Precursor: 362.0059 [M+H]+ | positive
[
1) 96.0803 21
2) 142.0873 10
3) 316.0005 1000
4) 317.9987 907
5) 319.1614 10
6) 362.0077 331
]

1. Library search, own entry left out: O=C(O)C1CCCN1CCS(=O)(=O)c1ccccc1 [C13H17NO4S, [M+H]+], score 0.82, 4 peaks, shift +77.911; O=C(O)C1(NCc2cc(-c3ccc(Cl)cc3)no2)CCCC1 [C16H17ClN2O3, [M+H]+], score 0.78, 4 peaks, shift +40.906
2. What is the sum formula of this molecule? C13H16BrNO4S
3. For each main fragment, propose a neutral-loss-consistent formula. 316.0005 C12H15BrNO2S+
4. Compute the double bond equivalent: 6
5. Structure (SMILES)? O=C(O)C1CCCN1CCS(=O)(=O)c1cccc(Br)c1
6. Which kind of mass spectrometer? Bruker timsTOF Pro 2
7. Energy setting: 20 eV
8. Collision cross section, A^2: 171.9
